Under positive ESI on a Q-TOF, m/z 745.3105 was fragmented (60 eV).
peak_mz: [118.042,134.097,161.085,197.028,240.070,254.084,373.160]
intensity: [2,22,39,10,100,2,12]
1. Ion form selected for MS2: [2M+H]+
2. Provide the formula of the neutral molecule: C20H24N2O3S
3. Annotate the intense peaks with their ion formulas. 240.070 C11H14NO3S+; 197.028 C9H9O3S+; 134.097 C9H12N+
4. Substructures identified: amide, sulfone, tertiary amine, benzene ring, piperazine
5. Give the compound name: 1-[4-(methanesulfonylmethyl)benzoyl]-4-methyl-2-phenylpiperazine
6. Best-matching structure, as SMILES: CN1CCN(C(=O)c2ccc(CS(C)(=O)=O)cc2)C(c2ccccc2)C1
